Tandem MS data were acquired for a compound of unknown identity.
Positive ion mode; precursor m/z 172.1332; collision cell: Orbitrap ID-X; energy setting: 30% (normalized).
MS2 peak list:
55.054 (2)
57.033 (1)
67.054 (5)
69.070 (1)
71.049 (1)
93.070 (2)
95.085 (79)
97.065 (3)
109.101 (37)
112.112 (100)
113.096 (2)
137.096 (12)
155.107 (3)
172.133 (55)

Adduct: [M+H]+
Neutral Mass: 171.1259
Precursor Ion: C9H18NO2+
Fragments: 155.107 C9H15O2+; 137.096 C9H13O+; 112.112 C7H14N+; 109.101 C8H13+; 95.085 C7H11+; 67.054 C5H7+
Neutral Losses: H3N (ammonia) to 155.107; C2H4O2 (acetic acid) to 112.112
Formula: C9H17NO2
Rdbe: 2
Groups: carboxylic acid, secondary amine, pyrrolidine
Smiles: CC1(C)CCC(C)(CC(=O)O)N1
